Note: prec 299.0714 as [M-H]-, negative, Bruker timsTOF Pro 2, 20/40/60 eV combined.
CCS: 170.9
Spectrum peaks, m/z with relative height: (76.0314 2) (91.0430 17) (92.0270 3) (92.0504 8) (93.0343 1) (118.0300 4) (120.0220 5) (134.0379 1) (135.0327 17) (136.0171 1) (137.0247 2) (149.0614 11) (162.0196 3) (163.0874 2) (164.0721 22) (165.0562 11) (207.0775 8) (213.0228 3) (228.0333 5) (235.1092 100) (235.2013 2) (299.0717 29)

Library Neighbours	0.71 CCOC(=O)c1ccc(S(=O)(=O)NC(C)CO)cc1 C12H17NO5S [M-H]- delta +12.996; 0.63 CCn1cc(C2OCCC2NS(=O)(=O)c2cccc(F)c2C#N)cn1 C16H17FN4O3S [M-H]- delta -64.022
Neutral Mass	300.0780
Formula	C12H16N2O5S
Precursor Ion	C12H15N2O5S-
Fragments	228.0333 C9H10NO4S-, 149.0614 C9H9O2-, 120.0220 C7H4O2-
Smiles	CCOC(=O)c1ccc(S(=O)(=O)NC(C)C(N)=O)cc1
Name	ethyl 4-[(1-carbamoylethyl)sulfamoyl]benzoate
